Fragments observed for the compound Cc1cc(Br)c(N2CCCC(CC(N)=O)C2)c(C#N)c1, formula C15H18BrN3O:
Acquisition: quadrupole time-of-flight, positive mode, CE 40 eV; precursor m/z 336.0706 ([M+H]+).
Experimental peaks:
Ion m/z = 212.1307,220.9720,222.9874,237.0034,250.0111,274.0213,275.0213,289.0334,290.0418,291.0487,301.0344,319.0451
int = 33,25,100,33,26,33,48,38,44,25,44,65
Ion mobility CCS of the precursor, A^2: 165.4
